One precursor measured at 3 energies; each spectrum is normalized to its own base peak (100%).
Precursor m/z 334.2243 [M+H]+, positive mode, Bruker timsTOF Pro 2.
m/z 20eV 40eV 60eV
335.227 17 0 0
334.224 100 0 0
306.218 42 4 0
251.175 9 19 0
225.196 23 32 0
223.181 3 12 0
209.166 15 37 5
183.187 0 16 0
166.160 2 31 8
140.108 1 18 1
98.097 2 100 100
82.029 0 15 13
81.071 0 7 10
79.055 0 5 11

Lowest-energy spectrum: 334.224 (C17H28N5O2+) on top. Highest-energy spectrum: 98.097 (C6H12N+) on top.
1. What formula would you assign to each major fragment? 251.175 C14H23N2O2+; 225.196 C13H25N2O+; 223.181 C13H23N2O+; 209.166 C12H21N2O+; 183.187 C11H23N2+; 166.160 C11H20N+; 140.108 C8H14NO+; 98.097 C6H12N+
2. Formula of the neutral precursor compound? C17H27N5O2
3. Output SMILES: CC(=O)N1CCCCCC1C1CCN(C(=O)c2cnnn2C)CC1
